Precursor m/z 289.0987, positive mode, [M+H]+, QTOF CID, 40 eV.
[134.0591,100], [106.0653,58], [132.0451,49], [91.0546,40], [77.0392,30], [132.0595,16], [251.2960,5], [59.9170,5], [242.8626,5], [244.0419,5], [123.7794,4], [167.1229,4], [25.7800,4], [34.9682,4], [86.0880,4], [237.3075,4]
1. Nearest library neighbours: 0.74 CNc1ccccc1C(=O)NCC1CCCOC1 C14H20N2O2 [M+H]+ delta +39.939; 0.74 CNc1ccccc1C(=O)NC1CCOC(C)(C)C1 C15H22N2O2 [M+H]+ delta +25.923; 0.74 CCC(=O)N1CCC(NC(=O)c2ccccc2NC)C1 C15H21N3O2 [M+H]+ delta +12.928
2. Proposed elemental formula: C15H13FN2O3
3. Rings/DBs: 10
4. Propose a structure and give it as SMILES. CNc1ccccc1C(=O)Nc1ccc(F)c(C(=O)O)c1
